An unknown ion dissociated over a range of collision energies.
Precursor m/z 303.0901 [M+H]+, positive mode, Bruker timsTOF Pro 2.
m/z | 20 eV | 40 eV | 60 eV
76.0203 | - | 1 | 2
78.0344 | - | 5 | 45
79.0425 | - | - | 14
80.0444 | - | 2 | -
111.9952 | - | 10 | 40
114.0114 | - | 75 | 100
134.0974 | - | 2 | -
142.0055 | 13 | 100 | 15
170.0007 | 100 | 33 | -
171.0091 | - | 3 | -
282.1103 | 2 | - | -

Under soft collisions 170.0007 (C7H5ClNO2+) leads; under hard collisions 114.0114 (C5H5ClN+) leads.
FRAGMENTS	170.0007 C7H5ClNO2+; 142.0055 C6H5ClNO+; 114.0114 C5H5ClN+; 111.9952 C5H3ClN+; 79.0425 C5H5N+; 78.0344 C5H4N+
FORMULA	C16H15ClN2O2
SMILES	O=C(Cn1cc(Cl)ccc1=O)N1CCCc2ccccc21
